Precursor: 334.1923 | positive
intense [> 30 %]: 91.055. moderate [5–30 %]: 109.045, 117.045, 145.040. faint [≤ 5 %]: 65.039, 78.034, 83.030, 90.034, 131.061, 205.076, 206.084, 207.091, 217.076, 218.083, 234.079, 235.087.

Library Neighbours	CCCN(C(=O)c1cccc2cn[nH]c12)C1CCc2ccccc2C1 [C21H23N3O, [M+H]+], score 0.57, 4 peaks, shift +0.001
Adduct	[M+H]+
Candidate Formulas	C13H25ClFN7 (+1.9 ppm), C19H28NO2P (-2.2 ppm), C21H23N3O (+2.7 ppm), C20H28ClNO (-2.8 ppm), C16H29FNO3P (-5.7 ppm); 26 CHNOPSFCl formulas within 10 ppm
Formula	C21H23N3O
Fragments	145.040 C8H5N2O+, 117.045 C7H5N2+, 91.055 C7H7+
Diagnostic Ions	91.055 = benzyl/tropylium
Smiles	O=C(c1cn2ccccc2n1)N(Cc1ccccc1)C1CCCCC1
Name	N-benzyl-N-cyclohexylimidazo[1,2-a]pyridine-2-carboxamide
Instrument	Bruker timsTOF Pro 2
Collision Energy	60 eV
Ccs	184.8
